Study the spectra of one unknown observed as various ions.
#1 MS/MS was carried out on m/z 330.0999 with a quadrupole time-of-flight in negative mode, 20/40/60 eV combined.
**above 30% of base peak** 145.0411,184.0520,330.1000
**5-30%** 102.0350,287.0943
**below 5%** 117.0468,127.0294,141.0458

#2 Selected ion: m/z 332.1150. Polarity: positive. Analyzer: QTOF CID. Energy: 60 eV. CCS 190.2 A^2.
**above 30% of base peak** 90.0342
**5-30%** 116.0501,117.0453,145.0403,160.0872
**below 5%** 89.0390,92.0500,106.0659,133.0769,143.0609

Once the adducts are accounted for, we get 331.1072 from 330.0999 as [M-H]-; 331.1077 from 332.1150 as [M+H]+.
{"formula": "C18H13N5O2", "fragments": "from the [M-H]- precursor, 184.0520 C10H6N3O-; 145.0411 C8H5N2O-; 102.0350 C7H4N-", "smiles": "O=C(Nc1cccc(-c2ccn[nH]2)c1)c1n[nH]c(=O)c2ccccc12"}
